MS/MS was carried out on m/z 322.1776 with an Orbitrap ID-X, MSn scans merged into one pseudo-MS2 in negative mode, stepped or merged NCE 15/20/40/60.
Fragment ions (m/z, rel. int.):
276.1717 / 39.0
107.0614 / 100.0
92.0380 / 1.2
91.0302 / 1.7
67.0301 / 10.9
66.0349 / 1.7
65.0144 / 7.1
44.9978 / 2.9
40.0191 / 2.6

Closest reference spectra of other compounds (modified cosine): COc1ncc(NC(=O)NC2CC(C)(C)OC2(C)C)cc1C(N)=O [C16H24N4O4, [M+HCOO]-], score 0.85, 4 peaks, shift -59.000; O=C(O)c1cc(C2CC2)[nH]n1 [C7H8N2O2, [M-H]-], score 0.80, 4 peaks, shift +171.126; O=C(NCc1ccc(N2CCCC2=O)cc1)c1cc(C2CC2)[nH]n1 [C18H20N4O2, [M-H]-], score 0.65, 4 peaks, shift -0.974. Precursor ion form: [M+HCOO]-. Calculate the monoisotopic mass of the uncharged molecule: 277.1790. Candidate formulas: C8H23N9S (-1.1 ppm), C15H23N3O2 (+1.3 ppm), C12H24FN3O3 (-2.8 ppm), C10H24ClN7 (+4.4 ppm), C13H28NO3P (-4.6 ppm). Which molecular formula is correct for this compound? C15H23N3O2. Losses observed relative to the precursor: CH2O2 (formic acid from the adduct) to 276.1717. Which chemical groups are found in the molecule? urea; pyridine. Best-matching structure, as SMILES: C1(C)(C)OC(C)(C)CC1NC(=O)Nc1ccnc(C)c1.
